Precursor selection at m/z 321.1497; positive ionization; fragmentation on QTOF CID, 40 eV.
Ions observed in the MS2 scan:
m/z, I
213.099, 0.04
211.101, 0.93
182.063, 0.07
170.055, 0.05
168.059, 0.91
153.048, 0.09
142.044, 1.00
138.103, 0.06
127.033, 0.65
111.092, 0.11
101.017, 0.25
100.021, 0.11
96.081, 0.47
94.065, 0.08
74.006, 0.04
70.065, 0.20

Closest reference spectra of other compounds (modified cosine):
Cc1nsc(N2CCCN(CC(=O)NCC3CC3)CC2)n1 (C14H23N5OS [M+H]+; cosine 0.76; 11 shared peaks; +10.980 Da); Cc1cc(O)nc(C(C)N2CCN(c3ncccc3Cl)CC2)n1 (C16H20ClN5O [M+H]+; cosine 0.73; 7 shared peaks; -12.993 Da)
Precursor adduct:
[M+H]+
Theoretical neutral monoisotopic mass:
320.1419
Best-fit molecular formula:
C14H20N6OS
Connectivity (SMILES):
Cc1nsc(N2CCN(C(C)c3nc(C4CC4)no3)CC2)n1
